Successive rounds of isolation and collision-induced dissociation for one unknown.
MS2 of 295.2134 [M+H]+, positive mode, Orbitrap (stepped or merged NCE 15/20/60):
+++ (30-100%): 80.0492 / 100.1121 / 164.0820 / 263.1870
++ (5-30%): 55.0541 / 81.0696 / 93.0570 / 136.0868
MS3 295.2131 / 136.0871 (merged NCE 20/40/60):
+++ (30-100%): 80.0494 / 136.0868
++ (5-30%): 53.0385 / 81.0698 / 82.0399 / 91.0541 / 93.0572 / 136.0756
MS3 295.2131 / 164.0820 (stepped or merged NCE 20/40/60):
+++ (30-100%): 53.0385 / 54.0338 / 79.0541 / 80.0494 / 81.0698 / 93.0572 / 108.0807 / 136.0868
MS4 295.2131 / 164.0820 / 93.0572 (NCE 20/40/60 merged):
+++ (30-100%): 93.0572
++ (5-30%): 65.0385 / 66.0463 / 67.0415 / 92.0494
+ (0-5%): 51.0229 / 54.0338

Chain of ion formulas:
C15H27N4O2+, minus C8H17NO2 gives C7H10N3+
C15H27N4O2+, minus C7H17NO gives C8H10N3O+, minus C2H3N2O gives C6H7N+
What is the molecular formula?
C15H26N4O2
Structural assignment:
[nH]1ncc(CC2(C(=O)NCC(CC)(CC)OC)CCC2)n1
